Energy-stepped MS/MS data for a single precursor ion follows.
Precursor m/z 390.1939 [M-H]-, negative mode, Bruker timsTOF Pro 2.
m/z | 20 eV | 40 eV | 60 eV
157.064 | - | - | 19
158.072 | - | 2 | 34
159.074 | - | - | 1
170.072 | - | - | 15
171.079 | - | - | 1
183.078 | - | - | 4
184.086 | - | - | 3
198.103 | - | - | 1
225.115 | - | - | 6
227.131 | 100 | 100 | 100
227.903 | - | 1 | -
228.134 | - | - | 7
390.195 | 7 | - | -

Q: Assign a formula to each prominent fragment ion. 227.131 C13H15N4-; 170.072 C10H8N3-; 158.072 C9H8N3-. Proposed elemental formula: C22H25N5O2. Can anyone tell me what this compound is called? N-{[3-(hydroxymethyl)phenyl]methyl}-3-(5-phenyl-1H-1,2,4-triazol-3-yl)piperidine-1-carboxamide. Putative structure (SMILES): O=C(NCc1cccc(CO)c1)N1CCCC(c2n[nH]c(-c3ccccc3)n2)C1.
